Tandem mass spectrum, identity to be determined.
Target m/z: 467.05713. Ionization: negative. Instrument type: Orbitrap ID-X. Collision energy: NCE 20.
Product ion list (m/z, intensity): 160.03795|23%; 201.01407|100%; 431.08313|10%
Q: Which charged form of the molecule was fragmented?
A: [M+Cl]-
Q: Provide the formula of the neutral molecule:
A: C17H16F4N4O3S
Q: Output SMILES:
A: CN1c2ccc(F)cc2N(CCNC(=O)Nc2ccccc2C(F)(F)F)S1(=O)=O
